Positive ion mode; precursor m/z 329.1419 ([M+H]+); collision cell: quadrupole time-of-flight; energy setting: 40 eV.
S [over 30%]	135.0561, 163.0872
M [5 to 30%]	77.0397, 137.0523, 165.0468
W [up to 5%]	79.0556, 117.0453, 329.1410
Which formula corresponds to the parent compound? C17H17FN4O2
Assign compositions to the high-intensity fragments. 165.0468 C8H6FN2O+; 137.0523 C7H6FN2+
Write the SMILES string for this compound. C(C)n1nc(C2CC2)cc1C(=O)N1CC(=O)Nc2c(F)cccc21
